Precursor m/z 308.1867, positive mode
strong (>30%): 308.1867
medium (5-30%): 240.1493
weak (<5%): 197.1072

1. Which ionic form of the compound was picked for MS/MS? [M+H]+
2. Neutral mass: 307.1797
3. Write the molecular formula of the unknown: C18H21N5
4. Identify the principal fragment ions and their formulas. 240.1493 C15H18N3+; 197.1072 C13H13N2+
5. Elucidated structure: c1cnc2nc(C3CCN(CCn4cccn4)CC3)ccc2c1
6. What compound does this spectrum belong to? 2-{1-[2-(1H-pyrazol-1-yl)ethyl]piperidin-4-yl}-1,8-naphthyridine
7. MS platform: Orbitrap ID-X
8. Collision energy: NCE 20%
